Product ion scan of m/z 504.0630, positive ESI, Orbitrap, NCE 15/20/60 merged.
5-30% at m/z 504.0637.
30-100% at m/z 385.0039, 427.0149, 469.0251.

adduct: [M+NH4]+
neutral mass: 486.0273
formula: C24H16Cl2O7
class: Benzopyrans / 1-benzopyrans
smiles: CC(=O)Oc1cc2c(cc1Cl)C(c1ccccc1C(=O)O)c1cc(Cl)c(OC(C)=O)cc1O2
